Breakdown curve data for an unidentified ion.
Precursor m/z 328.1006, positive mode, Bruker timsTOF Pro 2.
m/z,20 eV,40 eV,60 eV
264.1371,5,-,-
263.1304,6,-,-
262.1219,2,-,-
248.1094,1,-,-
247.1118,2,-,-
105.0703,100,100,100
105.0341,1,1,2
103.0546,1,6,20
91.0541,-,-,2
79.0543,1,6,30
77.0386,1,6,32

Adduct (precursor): [M+H]+. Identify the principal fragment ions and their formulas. 105.0703 C8H9+; 103.0546 C8H7+; 79.0543 C6H7+; 77.0386 C6H5+. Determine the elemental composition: C18H17NO3S. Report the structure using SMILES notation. Cc1ccc(CS(=O)(=O)Cc2cc(-c3ccccc3)on2)cc1. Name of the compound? 3-{[(4-methylphenyl)methanesulfonyl]methyl}-5-phenyl-1,2-oxazole.
